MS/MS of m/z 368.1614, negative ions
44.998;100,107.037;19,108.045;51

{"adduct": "[M+HCOO]-", "formula": "C19H21N3O2", "smiles": "CCOc1ccccc1NC(=O)Nc1cn(CC)c2ccccc12", "instrument": "Orbitrap ID-X", "collision_energy": "60% (normalized)"}
